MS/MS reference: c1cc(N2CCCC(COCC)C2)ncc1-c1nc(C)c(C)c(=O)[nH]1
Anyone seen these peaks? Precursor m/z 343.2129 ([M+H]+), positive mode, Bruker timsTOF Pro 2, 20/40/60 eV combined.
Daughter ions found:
98.060 : 5, 132.057 : 3, 146.072 : 7, 172.087 : 3, 200.082 : 12, 202.097 : 4, 216.111 : 3, 217.110 : 3, 229.108 : 12, 241.108 : 4, 243.124 : 53, 246.160 : 3, 255.124 : 4, 269.140 : 7, 297.171 : 13, 343.213 : 100
CCS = 185.9
